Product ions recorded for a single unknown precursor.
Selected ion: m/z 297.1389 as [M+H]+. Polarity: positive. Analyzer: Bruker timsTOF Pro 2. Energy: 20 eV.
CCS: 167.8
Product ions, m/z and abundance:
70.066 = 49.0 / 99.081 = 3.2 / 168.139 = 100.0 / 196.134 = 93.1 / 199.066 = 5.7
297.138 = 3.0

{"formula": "C13H20N4O2S", "smiles": "CC(C)(C)CC(=O)N1CCCC1C(=O)Nc1nncs1"}
